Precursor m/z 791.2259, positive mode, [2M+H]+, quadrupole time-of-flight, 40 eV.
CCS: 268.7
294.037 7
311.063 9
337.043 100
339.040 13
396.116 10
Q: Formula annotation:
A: C16H21N5O3S2
Q: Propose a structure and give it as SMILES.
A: CCOc1ccccc1Nc1nnc(SCC(=O)NC(=O)NC(C)C)s1
